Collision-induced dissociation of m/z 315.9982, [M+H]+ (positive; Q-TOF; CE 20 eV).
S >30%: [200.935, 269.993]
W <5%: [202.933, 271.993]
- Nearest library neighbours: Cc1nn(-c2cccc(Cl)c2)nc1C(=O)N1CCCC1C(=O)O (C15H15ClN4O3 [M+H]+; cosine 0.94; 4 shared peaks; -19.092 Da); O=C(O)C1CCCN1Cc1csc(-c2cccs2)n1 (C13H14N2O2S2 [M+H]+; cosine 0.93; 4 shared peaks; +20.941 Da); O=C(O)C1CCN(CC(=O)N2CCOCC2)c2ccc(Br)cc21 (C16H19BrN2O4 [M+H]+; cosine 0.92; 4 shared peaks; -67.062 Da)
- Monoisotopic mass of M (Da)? 314.9906
- What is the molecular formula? C12H11BrFNO3
- Main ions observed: 269.993 C11H10BrFNO+, 200.935 C7H3BrFO+
- SMILES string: O=C(NC1(C(=O)O)CCC1)c1cc(F)ccc1Br
- Give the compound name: 1-(2-bromo-5-fluorobenzamido)cyclobutane-1-carboxylic acid
